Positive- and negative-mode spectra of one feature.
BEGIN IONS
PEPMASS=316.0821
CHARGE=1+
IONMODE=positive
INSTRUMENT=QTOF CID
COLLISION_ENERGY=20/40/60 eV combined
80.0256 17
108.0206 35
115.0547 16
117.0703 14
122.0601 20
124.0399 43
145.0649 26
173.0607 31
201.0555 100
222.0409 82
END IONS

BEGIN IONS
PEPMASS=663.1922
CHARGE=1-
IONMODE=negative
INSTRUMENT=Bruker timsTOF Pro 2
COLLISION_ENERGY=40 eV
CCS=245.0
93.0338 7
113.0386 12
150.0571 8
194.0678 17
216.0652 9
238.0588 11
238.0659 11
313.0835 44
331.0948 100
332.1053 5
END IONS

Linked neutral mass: 332.1014 from 316.0821 as [M+H-NH3]+, 332.0997 from 663.1922 as [2M-H]-
FORMULA	C16H16N2O6
FRAGMENTS	from the [2M-H]- precursor, 331.0948 C16H15N2O6-, 313.0835 C16H13N2O5-, 216.0652 C12H10NO3-, 150.0571 C8H8NO2-, 93.0338 C6H5O-
SMILES	NC(=O)CC(NC(=O)c1ccc(COc2ccccc2)o1)C(=O)O
